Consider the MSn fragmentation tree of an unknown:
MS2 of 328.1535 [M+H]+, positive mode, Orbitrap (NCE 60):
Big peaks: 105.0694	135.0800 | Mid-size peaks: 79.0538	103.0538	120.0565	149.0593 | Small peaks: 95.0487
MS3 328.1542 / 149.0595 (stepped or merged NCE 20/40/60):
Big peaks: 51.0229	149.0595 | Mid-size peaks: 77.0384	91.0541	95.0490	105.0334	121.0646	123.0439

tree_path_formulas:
C19H22NO4+, minus C10H13NO2 gives C9H9O2+
FORMULA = C19H21NO4
SMILES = c1(OC)ccc(C(C)NC(=O)Cc2ccc3c(c2)OCCO3)cc1
NAME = 2-(2,3-dihydro-1,4-benzodioxin-6-yl)-N-[1-(4-methoxyphenyl)ethyl]acetamide
